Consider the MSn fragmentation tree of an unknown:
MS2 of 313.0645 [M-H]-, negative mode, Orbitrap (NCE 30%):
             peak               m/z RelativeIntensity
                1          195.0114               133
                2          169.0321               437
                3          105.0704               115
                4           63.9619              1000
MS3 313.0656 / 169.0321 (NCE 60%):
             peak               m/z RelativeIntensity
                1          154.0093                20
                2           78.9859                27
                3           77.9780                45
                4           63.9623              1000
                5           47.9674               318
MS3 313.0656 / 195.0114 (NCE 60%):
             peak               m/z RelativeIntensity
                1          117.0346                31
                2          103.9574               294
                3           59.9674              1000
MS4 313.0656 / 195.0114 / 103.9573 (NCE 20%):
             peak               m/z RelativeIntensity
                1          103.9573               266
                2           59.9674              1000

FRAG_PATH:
C16H13N2O3S-, minus C8H4N2O gives C8H9O2S-
C16H13N2O3S-, minus C7H6N2 gives C9H7O3S-, minus C7H7 gives C2O3S-
Formula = C16H14N2O3S
Smiles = C(#N)c1ccc(NC(=O)CS(=O)(=O)Cc2ccccc2)cc1
Name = 2-(benzylsulfonyl)-N-(4-cyanophenyl)acetamide
